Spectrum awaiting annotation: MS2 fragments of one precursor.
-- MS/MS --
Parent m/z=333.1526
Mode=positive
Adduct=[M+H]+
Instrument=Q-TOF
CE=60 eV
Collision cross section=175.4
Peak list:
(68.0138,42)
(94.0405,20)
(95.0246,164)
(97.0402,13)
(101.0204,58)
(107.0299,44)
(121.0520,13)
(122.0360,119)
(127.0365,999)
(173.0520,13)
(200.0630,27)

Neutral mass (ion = [M+H]+): 333.1526 - 1.0073 = 332.1453 Da.
Formula: C17H18F2N4O, +1.4 ppm, RDBE 10 (one of 52 candidates at 10 ppm).
Fragment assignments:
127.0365 C7H5F2+, loss of C10H14N4O
122.0360 C5H4N3O+, loss of C12H15F2N
Putative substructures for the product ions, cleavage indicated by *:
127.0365 *Cc1cc(F)ccc1F
122.0360 *C(=O)c1cncnc1N
Final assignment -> 4-amino-N-cyclopentyl-N-[(2,5-difluorophenyl)methyl]pyrimidine-5-carboxamide, C17H18F2N4O, C(=O)(c1cncnc1N)N(Cc1cc(F)ccc1F)C1CCCC1
